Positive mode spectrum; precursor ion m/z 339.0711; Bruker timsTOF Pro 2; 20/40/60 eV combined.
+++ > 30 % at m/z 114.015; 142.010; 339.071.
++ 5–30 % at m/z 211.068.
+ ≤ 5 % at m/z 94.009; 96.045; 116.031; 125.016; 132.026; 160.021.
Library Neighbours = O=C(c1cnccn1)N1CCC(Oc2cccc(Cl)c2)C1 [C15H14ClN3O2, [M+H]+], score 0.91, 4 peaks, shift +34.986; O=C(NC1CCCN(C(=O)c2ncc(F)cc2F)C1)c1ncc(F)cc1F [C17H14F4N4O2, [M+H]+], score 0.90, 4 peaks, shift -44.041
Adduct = [M+H]+
Neutral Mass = 338.0634
Formula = C16H13ClF2N2O2
Fragments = 211.068 C10H9F2N2O+; 142.010 C6H2F2NO+; 114.015 C5H2F2N+
Smiles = O=C(c1ncc(F)cc1F)N1CCC(Oc2cccc(Cl)c2)C1
